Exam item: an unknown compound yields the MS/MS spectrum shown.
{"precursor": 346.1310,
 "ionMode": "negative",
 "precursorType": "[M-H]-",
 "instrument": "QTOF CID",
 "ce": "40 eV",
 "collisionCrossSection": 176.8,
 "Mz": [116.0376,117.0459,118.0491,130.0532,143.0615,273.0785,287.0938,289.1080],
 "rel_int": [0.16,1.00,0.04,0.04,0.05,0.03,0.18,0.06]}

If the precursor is [M-H]-, then M = 346.1310 + 1.0073 = 347.1383 Da.
Of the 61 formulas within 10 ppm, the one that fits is C19H17N5O2 (+0.1 ppm, RDBE 14).
What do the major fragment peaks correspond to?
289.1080 C17H13N4O-, loss of C2H3NO
287.0938 C17H11N4O-, loss of C2H5NO
143.0615 C9H7N2-, loss of C10H9N3O2
130.0532 C8H6N2-, loss of C11H10N3O2
117.0459 C7H5N2-, loss of C12H11N3O2
116.0376 C7H4N2-, loss of C12H12N3O2
Fragment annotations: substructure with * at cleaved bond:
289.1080 *Cn1ccc2ccc(NC(=O)c3ccc4[nH]cnc4c3)cc21
287.0938 *Cn1ccc2ccc(NC(=O)c3ccc4[nH]cnc4c3)cc21
143.0615 *Cn1ccc2ccc(N*)cc21
130.0532 *Nc1ccc2ccn(*)c2c1
Formula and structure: C19H17N5O2; CNC(=O)Cn1ccc2ccc(NC(=O)c3ccc4[nH]cnc4c3)cc21
